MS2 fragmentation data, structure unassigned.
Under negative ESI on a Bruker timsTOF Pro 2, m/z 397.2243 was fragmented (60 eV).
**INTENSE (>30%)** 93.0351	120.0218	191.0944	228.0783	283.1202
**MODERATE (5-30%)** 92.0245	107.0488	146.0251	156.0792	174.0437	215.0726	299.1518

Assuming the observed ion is [M-H]-, M is 397.2243 + 1.0073 = 398.2316 Da.
10 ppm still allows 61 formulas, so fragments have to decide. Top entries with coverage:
C22H30N4O3 -0.5 ppm, 100%
C17H31ClN8O +1.6 ppm, 100%
C15H30N10OS -2.3 ppm, 100%
C20H29F3N4O +5.6 ppm, 95%
C18H26N10O +6.2 ppm, 97%
Fragment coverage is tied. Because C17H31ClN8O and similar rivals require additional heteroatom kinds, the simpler C22H30N4O3 is chosen (-0.5 ppm; RDBE 10).
Sub-formulas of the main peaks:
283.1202 C15H15N4O2-, loss of C7H14O
228.0783 C12H10N3O2-, loss of C10H19NO
191.0944 C9H11N4O-, loss of C13H18O2
120.0218 C5H2N3O-, loss of C17H27NO2
93.0351 C6H5O-, loss of C16H24N4O2
In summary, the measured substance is COc1ccc(C(=O)Nc2c[nH]nc2C2CCCN(C(=O)CCC(C)C)C2)cc1, of composition C22H30N4O3.
